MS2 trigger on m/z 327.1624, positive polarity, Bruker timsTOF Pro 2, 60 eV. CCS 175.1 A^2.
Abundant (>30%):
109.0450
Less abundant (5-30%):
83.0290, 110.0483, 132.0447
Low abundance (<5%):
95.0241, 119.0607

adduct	[M+H]+
neutral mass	326.1543
precursor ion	C18H20FN4O+
fragments	132.0447 C8H6NO+; 119.0607 C7H7N2+; 109.0450 C7H6F+
diagnostic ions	109.0450 = fluorobenzyl
formula	C18H19FN4O
rdbe	11
groups	urea; benzene ring; imidazole; aryl fluoride
smiles	O=C(NCCCn1cnc2ccccc21)NCc1ccc(F)cc1
